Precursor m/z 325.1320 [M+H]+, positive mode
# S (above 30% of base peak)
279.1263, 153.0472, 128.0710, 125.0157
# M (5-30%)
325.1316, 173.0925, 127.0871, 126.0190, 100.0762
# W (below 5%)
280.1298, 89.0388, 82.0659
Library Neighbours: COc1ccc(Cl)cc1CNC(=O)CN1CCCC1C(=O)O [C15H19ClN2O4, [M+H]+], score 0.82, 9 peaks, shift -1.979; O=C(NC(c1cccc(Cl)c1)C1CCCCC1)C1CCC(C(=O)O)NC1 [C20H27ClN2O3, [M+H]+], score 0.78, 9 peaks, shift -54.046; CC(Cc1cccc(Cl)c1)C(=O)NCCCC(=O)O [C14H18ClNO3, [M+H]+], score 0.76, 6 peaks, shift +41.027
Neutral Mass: 324.1241
Formula: C16H21ClN2O3
Diagnostic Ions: 125.0157 = chlorobenzyl
Groups: carboxylic acid, amide, tertiary amine, benzene ring, pyrrolidine, aryl chloride
Smiles: CCC(NC(=O)CN1CCCC1C(=O)O)c1ccc(Cl)cc1
Name: (2R)-1-({[1-(4-chlorophenyl)propyl]carbamoyl}methyl)pyrrolidine-2-carboxylic acid
Instrument: Bruker timsTOF Pro 2
Collision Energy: stepped 20/40/60 eV
Ccs: 180.8
